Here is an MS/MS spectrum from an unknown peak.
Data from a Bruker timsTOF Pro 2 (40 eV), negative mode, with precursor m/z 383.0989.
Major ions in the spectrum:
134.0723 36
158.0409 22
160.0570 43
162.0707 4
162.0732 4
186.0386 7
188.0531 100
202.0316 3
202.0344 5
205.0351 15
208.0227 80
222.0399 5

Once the [M-H]- adduct is accounted for, M = 383.0989 + 1.0073 = 384.1062 Da.
Within 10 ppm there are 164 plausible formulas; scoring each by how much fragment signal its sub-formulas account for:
C20H21N2O2PS +0.1 ppm, 100%
C12H17FN10S2 -0.3 ppm, 100%
C18H24O5S2 -0.9 ppm, 100%
C19H17FN4O2S +1.4 ppm, 100%
C11H13FN10O5 +1.9 ppm, 100%
Explained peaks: C19H17FN4O2S ties C18H24O5S2. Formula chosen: C19H17FN4O2S (+1.4 ppm, RDBE 13).
Key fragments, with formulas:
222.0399 C11H9FNOS-, loss of C8H7N3O
188.0531 C11H10NS-, loss of C8H6FN3O2
186.0386 C11H8NS-, loss of C8H8FN3O2
134.0723 C7H8N3-, loss of C12H8FNO2S
Substructures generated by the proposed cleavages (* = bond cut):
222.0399 *Cn1c(-c2ccc(F)cc2)c(C)sc1=O
134.0723 *Nc1ccc(C2CC2)nn1
It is N-(6-cyclopropylpyridazin-3-yl)-2-[4-(4-fluorophenyl)-5-methyl-2-oxo-2,3-dihydro-1,3-thiazol-3-yl]acetamide, C19H17FN4O2S; SMILES string Cc1sc(=O)n(CC(=O)Nc2ccc(C3CC3)nn2)c1-c1ccc(F)cc1.
